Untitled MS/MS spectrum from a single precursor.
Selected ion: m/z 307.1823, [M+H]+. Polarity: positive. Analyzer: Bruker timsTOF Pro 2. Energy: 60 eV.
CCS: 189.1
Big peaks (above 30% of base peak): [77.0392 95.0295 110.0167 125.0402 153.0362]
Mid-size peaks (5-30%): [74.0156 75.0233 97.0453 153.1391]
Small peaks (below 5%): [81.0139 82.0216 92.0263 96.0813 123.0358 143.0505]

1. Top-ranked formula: C17H23FN2O2
2. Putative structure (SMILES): COc1cc(C(=O)N2CCC3(CCNCC3)CC2)ccc1F
